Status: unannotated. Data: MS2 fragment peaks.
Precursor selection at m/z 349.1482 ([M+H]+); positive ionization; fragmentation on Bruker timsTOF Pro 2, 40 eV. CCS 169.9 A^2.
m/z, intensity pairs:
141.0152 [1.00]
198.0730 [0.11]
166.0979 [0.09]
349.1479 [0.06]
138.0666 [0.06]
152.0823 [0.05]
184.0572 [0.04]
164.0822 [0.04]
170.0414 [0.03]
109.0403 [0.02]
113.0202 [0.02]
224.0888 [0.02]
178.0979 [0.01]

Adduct [M+H]+ -> M = 349.1482 - 1.0073 = 348.1409 Da
Entry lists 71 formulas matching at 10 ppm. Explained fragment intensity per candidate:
C14H19F3N4O3 0.0 ppm, 100%
C12H16N10O3 +0.7 ppm, 100%
C17H18F2N4O2 +3.3 ppm, 100%
C11H20N6O7 +4.5 ppm, 100%
Same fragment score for C17H18F2N4O2 and C12H16N10O3; reported formula C17H18F2N4O2 (error +3.3 ppm, RDBE 10).
Given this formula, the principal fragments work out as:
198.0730 C10H10F2NO+, loss of C7H9N3O
184.0572 C9H8F2NO+, loss of C8H11N3O
166.0979 C8H12N3O+, loss of C9H7F2NO
164.0822 C8H10N3O+, loss of C9H9F2NO
152.0823 C7H10N3O+, loss of C10H9F2NO
141.0152 C7H3F2O+, loss of C10H16N4O
138.0666 C6H8N3O+, loss of C11H11F2NO
Fragments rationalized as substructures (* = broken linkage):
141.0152 *C(=O)c1c(F)cccc1F
Compound: 1-(2,6-difluorobenzoyl)-4-(4-methoxypyrimidin-2-yl)-1,4-diazepane. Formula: C17H18F2N4O2. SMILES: n1ccc(OC)nc1N1CCCN(C(=O)c2c(F)cccc2F)CC1.
